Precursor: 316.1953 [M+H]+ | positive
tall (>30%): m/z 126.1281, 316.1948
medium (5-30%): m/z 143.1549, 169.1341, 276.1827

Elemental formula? C14H23F2N5O
What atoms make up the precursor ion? C14H24F2N5O+
Anyone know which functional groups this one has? secondary amine; urea; pyrazole
Enter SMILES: C(F)(F)c1c(NC(=O)NC2CCNCC(C)(C)C2)cnn1C
MS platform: Bruker timsTOF Pro 2
Energy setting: 20 eV
CCS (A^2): 172.5
